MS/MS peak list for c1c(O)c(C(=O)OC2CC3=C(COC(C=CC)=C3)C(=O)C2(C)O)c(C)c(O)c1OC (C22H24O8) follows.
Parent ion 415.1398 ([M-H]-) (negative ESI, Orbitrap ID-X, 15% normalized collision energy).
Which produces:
197.0450 100 C9H9O5-
217.0863 67 C13H13O3-
196.0372 27 C9H8O5-
415.1374 12 C22H23O8-
182.0220 4 C8H6O5-
153.0556 4 C8H9O3-
195.0294 4 C9H7O5-
